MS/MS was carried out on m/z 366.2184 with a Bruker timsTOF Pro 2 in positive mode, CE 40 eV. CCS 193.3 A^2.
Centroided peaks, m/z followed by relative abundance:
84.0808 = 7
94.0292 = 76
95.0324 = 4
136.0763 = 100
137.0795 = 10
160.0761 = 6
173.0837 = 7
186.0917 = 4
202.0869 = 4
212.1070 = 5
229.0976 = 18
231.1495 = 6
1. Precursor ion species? [M+H]+
2. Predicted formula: C22H27N3O2
3. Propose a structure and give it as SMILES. COc1ccc2[nH]cc(C3CCN(C(=O)c4cccn4C(C)C)CC3)c2c1
